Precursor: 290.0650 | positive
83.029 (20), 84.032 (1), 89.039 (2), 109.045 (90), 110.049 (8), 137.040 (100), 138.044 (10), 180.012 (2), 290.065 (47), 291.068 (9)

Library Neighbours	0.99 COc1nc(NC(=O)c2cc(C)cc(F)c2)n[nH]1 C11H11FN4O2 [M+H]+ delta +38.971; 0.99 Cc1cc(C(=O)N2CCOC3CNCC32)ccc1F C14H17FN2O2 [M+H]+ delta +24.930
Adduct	[M+H-NH3]+
Candidate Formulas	C15H15FN2O2S (+1.5 ppm), C14H14N2O6 (-3.0 ppm), C17H16ClFO2 (+6.5 ppm); 60 CHNOPSFCl formulas within 10 ppm
Formula	C15H15FN2O2S
Fragments	137.040 C8H6FO+; 109.045 C7H6F+
Rdbe	9
Smiles	Cc1ccc(F)cc1C(=O)Nc1sc(C)c(C)c1C(N)=O
Instrument	Bruker timsTOF Pro 2
Collision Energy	20/40/60 eV combined
Ccs	161.8
